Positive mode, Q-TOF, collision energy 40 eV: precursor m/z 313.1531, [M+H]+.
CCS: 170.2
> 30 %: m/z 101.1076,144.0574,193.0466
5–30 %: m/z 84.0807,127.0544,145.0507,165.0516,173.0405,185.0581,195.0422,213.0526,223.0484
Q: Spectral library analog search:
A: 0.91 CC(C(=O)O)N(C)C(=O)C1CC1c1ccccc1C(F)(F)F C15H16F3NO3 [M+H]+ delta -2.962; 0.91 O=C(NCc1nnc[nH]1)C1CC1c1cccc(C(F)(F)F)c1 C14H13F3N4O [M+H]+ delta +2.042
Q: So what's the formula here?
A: C16H19F3N2O
Q: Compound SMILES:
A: c1ccc(C(F)(F)F)c(C2CC2C(=O)N2CCNCC2C)c1
